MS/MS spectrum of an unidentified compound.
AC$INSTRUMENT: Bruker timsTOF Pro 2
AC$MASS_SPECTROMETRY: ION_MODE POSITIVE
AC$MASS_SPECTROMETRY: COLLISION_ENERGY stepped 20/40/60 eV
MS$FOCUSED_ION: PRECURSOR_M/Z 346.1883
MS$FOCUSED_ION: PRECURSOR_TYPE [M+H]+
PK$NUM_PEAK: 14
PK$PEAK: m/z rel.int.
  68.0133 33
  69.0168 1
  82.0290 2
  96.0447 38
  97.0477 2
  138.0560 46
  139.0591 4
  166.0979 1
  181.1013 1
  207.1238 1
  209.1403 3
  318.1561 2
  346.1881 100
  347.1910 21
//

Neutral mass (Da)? 345.1801. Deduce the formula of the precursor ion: C17H24N5O3+. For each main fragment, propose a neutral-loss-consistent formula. 138.0560 C7H8NO2+, 96.0447 C5H6NO+, 68.0133 C3H2NO+. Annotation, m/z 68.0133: C3H2NO+. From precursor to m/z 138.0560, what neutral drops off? C10H16N4O. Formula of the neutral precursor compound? C17H23N5O3. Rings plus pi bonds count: 9. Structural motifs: amide, aniline nitrogen, piperazine, pyrimidine. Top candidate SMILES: c1(CC)noc(C)c1C(=O)N1CCN(c2nccc(OCC)n2)CC1.
